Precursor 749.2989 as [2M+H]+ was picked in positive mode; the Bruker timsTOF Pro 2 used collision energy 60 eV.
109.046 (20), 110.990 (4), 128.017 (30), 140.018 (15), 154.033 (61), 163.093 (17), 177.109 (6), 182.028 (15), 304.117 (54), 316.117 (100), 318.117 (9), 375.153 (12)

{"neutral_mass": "374.1464", "formula": "C20H23FN2O2S", "fragments": "316.117 C18H19FNOS+, 110.990 C5H3OS+", "groups": "amide, benzene ring, thiophene, aryl fluoride", "smiles": "CC(=O)NCc1ccc(C(=O)NCC2(c3ccc(F)cc3)CCCC2)s1"}
